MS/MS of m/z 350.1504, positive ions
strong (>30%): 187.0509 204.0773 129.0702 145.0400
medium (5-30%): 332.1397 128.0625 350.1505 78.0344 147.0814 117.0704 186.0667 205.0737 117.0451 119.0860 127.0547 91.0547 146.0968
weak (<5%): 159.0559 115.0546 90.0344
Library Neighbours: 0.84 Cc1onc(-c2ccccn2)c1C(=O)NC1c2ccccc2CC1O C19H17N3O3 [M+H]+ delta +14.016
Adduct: [M+H]+
Formula: C20H19N3O3
Precursor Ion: C20H20N3O3+
Fragments: 332.1397 C20H18N3O2+; 204.0773 C10H10N3O2+; 187.0509 C10H7N2O2+; 147.0814 C10H11O+; 145.0400 C8H5N2O+; 129.0702 C10H9+; 128.0625 C10H8+; 78.0344 C5H4N+
Smiles: Cc1onc(-c2ccccn2)c1C(=O)NC1c2ccccc2CCC1O
Instrument: Bruker timsTOF Pro 2
Collision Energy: 20/40/60 eV combined
Ccs: 183.0
